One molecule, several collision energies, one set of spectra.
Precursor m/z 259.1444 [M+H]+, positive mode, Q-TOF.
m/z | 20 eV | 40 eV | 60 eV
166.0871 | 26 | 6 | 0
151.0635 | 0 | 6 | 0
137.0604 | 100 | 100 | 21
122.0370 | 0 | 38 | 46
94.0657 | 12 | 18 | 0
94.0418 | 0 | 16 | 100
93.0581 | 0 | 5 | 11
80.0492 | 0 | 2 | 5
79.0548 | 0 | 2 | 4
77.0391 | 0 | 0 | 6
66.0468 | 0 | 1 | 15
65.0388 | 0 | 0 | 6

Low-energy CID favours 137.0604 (C8H9O2+), whereas high-energy CID favours 94.0418 (C6H6O+).
Write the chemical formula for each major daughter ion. 166.0871 C9H12NO2+, 137.0604 C8H9O2+, 122.0370 C7H6O2+, 94.0657 C6H8N+, 94.0418 C6H6O+, 93.0581 C6H7N+, 66.0468 C5H6+
Neutral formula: C15H18N2O2
Candidate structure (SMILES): COc1ccc(CN(C)Cc2cccnc2)cc1O
